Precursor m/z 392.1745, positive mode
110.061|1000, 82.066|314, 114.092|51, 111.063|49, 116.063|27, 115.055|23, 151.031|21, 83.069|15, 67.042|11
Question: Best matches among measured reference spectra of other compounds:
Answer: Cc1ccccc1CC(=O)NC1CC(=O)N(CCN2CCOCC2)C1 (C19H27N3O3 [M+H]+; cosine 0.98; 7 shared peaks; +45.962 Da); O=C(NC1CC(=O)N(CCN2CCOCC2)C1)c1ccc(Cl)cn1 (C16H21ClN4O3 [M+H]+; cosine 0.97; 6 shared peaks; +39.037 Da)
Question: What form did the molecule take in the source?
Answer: [M+H]+
Question: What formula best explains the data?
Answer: C20H26ClN3O3
Question: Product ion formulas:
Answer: 114.092 C6H12NO+; 110.061 C6H8NO+; 82.066 C5H8N+
Question: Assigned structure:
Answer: O=C1CC(NC(=O)C2(c3cccc(Cl)c3)CC2)CN1CCN1CCOCC1
Question: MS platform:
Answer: Bruker timsTOF Pro 2
Question: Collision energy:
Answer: 60 eV
Question: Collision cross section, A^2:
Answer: 193.9
